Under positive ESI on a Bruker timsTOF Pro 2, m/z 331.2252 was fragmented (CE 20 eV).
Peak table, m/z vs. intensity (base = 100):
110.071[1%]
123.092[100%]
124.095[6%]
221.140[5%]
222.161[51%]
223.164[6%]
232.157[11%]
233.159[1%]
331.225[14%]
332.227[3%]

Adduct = [M+H]+
Precursor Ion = C17H27N6O+
Formula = C17H26N6O
Rdbe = 8
Groups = methoxy, tertiary amine, pyrrolidine, pyrazole
Smiles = C1(c2nnc3n2CCC3)CC(OC)CN1Cc1cn(C)nc1CC
